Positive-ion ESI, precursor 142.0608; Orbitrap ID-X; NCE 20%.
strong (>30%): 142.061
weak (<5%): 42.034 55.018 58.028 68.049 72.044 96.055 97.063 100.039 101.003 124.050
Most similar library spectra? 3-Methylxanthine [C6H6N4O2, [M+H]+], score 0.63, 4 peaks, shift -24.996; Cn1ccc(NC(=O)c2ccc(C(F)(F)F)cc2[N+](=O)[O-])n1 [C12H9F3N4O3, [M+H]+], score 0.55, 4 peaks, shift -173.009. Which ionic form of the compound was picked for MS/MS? [M+H]+. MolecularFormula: C5H7N3O2. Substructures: carboxylic acid. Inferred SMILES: c1nnn(C)c1CC(=O)O.
